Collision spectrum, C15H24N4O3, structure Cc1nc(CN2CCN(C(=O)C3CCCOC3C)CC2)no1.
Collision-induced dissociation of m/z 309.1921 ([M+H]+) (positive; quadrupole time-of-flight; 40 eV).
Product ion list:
strong (>30%): 99.0806 99.0920
medium (5-30%): 70.0654 81.0700 125.0714 167.0932 183.1251
CCS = 173.3
